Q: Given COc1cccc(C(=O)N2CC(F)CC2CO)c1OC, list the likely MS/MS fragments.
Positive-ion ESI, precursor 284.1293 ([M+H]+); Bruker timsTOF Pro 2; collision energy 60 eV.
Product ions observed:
Ion m/z  Relative
65.0389  2
76.0310  7
77.0389  45
79.0542  3
92.0260  25
93.0341  12
94.0416  14
104.0261  5
107.0130  14
119.0132  6
120.0208  13
121.0287  100
122.0363  86
149.0235  10
150.0306  7
165.0552  8
CCS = 160.9
